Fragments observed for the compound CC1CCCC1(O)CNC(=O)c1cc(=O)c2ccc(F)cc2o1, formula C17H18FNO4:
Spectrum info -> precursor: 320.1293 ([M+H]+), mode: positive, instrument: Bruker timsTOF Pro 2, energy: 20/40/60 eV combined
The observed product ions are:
intense (> 30 %): 165.0356,208.0409,220.0408,320.1303 | moderate (5–30 %): 95.0303,95.0866,107.0309,109.0455,123.0260,139.0205,164.0274,177.0348,181.0318,192.0455,274.1234,302.1192
